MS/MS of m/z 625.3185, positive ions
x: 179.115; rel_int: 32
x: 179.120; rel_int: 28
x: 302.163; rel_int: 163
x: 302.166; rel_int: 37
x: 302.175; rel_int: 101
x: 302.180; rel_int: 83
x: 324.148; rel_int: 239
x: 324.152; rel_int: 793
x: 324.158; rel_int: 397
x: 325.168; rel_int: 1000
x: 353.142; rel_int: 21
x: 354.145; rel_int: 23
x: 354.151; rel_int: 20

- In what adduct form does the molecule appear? [2M+Na]+
- Molecular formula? C14H19N7O
- Structure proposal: O=C(NCC1CC1)C1CCCN(c2ccc3nnnn3n2)C1
- MS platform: Bruker timsTOF Pro 2
- Which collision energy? 20 eV
- CCS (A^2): 240.2
